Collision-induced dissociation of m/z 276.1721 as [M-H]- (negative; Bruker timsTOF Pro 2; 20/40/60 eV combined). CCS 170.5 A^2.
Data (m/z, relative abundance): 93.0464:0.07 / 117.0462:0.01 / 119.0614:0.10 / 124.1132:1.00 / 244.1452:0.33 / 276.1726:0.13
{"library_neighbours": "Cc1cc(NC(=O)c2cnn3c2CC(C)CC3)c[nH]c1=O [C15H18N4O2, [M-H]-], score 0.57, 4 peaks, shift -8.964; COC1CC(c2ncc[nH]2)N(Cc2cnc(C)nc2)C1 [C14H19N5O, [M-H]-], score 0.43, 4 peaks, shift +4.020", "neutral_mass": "277.1790", "formula": "C15H23N3O2", "rdbe": "6", "groups": "methoxy, urea, pyridine", "smiles": "c1cncc(NC(=O)N(CCOC)C2CCCC2C)c1", "name": "3-(2-methoxyethyl)-3-(2-methylcyclopentyl)-1-(pyridin-3-yl)urea"}
